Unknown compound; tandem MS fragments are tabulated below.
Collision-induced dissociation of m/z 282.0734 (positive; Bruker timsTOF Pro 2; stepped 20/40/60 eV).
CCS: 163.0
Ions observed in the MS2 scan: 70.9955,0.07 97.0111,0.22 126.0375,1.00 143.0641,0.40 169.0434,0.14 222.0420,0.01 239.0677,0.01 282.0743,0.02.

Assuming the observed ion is [M+H]+, M is 282.0734 - 1.0073 = 281.0661 Da.
Candidates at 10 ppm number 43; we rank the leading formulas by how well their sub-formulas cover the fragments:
C5H12F4N5O2P -1.2 ppm, 100%
C12H15N3OS2 +1.7 ppm, 100%
C9H16FN3O2S2 -2.4 ppm, 100%
C8H15N3O6S -7.2 ppm, 100%
Fragment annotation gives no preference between C12H15N3OS2 and C8H15N3O6S; C12H15N3OS2 is the formula (+1.7 ppm, RDBE 7).
Subformula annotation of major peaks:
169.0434 C7H9N2OS+, loss of C5H7NS
143.0641 C6H11N2S+, loss of C6H5NOS
126.0375 C6H8NS+, loss of C6H8N2OS
97.0111 C5H5S+, loss of C7H11N3OS
Substructures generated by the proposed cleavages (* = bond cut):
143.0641 *NCc1csc(CC)n1
126.0375 *Cc1csc(CC)n1
97.0111 *Cc1ccsc1
Pretty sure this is c1sccc1CNC(=O)NCc1csc(CC)n1 - formula checks out as C12H15N3OS2.
